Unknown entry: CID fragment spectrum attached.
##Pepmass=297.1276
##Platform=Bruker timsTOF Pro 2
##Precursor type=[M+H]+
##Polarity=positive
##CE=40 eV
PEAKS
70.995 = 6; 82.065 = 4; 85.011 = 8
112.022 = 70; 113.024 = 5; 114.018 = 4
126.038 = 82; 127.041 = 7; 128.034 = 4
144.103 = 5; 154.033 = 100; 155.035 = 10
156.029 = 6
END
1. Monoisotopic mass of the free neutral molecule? 296.1195
2. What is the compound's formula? C14H20N2O3S
3. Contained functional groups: carboxylic acid; amide; piperidine; thiazole
4. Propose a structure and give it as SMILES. Cc1nc(CCC(=O)N2CCC(CC(=O)O)CC2)cs1
5. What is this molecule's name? 2-{1-[3-(2-methyl-1,3-thiazol-4-yl)propanoyl]piperidin-4-yl}acetic acid
